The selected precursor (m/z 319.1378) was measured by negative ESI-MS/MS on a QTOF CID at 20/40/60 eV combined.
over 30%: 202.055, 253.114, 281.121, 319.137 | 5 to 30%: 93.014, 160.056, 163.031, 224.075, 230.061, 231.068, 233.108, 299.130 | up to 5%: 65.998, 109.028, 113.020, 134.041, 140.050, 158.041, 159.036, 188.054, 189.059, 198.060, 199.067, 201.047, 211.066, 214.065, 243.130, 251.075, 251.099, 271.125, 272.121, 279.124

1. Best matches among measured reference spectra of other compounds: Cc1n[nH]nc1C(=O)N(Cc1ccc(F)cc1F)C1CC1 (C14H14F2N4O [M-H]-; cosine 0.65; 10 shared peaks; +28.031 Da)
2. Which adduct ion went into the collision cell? [M-H]-
3. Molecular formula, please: C16H18F2N4O
4. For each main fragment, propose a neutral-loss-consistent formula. 299.130 C16H16FN4O-, 281.121 C16H14FN4-, 231.068 C11H8FN4O-, 160.056 C10H7FN-, 93.014 C6H2F-
5. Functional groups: amide, benzene ring, aryl fluoride
6. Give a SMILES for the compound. Cc1n[nH]nc1C(=O)N(Cc1cc(F)ccc1F)C1CCCC1
